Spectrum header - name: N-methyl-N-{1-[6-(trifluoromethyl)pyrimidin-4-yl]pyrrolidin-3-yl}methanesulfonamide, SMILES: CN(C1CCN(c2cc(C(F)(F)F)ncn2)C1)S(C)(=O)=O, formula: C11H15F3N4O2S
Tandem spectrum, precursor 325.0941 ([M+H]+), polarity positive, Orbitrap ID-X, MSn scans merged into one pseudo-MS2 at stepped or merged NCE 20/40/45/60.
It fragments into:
Strong (>30%): 70.065	216.074	325.094
Medium (5-30%): 101.007	147.016	148.024	156.049	176.043	176.056	177.051	203.066	231.085
